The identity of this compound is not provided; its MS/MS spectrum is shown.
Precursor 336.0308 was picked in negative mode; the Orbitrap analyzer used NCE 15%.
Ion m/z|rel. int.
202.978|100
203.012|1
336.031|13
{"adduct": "[M-H]-", "formula": "C15H13Cl2N3O2", "smiles": "c1cc(Cl)c(Cl)cc1C(=O)NNC(=O)Nc1cccc(C)c1"}
